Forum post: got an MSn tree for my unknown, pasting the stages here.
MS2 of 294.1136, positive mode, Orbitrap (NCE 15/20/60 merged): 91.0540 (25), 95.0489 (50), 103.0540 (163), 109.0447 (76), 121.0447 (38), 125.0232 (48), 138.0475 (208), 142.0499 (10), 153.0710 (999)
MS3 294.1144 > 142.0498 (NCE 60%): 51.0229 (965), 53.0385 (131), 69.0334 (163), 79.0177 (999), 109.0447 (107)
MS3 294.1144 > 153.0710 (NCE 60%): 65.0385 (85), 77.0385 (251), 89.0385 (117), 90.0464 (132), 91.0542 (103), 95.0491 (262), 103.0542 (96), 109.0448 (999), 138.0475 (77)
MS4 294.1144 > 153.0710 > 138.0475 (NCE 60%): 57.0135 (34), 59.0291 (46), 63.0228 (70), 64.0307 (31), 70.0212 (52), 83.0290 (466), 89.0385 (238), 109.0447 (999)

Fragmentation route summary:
C15H17FNO4+ -(C9H9FO)-> C6H8NO3+
C15H17FNO4+ -(C6H7NO3)-> C9H10FO+ -(CH3)-> C8H7FO+
{"adduct": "[M+H]+", "formula": "C15H16FNO4", "smiles": "COc1ccc(C(C)NCc2ccc(C(=O)O)o2)cc1F"}
